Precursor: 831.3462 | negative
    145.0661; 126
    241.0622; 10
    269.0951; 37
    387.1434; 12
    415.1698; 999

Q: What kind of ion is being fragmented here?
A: [2M-H]-
Q: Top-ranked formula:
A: C22H28N2O4S
Q: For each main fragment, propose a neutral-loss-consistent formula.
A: 415.1698 C22H27N2O4S-; 269.0951 C12H17N2O3S-; 145.0661 C10H9O-
Q: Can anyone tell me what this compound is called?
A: 3-(diethylsulfamoyl)-N-(5-hydroxy-1,2,3,4-tetrahydronaphthalen-1-yl)-4-methylbenzamide
Q: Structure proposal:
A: N(C(=O)c1ccc(C)c(S(=O)(=O)N(CC)CC)c1)C1CCCc2c(O)cccc21
Q: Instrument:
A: Bruker timsTOF Pro 2
Q: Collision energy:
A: stepped 20/40/60 eV
Q: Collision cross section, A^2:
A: 286.0
